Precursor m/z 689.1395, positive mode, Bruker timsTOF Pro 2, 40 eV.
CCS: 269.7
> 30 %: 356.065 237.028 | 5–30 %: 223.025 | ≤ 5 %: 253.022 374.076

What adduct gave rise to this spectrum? [2M+Na]+. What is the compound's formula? C18H11N3O4. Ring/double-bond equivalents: 15. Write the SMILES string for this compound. O=C(Nc1nonc1-c1ccccc1)c1cc2ccccc2oc1=O.
